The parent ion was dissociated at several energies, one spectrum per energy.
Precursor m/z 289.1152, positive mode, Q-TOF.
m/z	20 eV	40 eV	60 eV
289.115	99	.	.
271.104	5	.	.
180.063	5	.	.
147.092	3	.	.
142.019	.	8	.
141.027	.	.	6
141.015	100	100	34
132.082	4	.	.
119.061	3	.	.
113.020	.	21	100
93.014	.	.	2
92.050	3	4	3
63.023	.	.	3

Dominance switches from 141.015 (C7H3F2O+) to 113.020 (C6H3F2+) across the collision energy range.
Question: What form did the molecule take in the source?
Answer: [M+H]+
Question: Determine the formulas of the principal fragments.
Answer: 141.015 C7H3F2O+; 113.020 C6H3F2+
Question: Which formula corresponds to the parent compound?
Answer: C16H14F2N2O
Question: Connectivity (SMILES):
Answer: O=C(c1cc(F)ccc1F)N(Cc1ccccn1)C1CC1
